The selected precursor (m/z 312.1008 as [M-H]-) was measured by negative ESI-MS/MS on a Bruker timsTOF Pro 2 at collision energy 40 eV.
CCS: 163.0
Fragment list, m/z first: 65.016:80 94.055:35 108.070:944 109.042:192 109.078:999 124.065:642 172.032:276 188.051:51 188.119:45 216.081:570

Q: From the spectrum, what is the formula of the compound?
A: C11H18F3N3O2S
Q: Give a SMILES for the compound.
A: [nH]1cc(S(=O)(=O)N(CC)CCC(F)(F)F)nc1C(C)C
